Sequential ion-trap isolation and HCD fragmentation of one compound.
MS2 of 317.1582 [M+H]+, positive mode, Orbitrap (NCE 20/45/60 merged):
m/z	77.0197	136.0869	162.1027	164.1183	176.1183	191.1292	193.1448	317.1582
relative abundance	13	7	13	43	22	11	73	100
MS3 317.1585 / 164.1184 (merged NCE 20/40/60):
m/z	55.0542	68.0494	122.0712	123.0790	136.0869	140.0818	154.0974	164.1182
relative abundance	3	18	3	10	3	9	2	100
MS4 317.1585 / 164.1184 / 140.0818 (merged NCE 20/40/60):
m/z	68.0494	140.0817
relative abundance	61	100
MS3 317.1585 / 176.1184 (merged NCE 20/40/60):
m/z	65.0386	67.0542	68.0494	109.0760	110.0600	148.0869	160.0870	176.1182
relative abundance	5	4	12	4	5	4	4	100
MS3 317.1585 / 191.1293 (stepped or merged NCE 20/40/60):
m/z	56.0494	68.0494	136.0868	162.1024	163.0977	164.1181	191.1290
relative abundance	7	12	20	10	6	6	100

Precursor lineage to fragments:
C14H20F3N4O+, minus C5H6F3NO gives C9H14N3+
C14H20F3N4O+, minus C4H6F3NO gives C10H14N3+
C14H20F3N4O+, minus C4H5F3O gives C10H15N4+
Formula: C14H19F3N4O
Smiles: O=C(CCC(F)(F)F)N1CCCC(c2n[nH]c(C3CC3)n2)C1
